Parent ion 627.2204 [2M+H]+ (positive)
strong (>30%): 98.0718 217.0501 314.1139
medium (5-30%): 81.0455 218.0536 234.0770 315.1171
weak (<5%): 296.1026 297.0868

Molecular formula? C16H15N3O4
Can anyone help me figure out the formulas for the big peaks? 314.1139 C16H16N3O4+; 217.0501 C12H9O4+; 98.0718 C4H8N3+; 81.0455 C4H5N2+
Resolved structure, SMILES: COc1ccc2c(CC(=O)NCc3cc[nH]n3)cc(=O)oc2c1
MS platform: Bruker timsTOF Pro 2
CE: 40 eV
CCS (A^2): 224.7
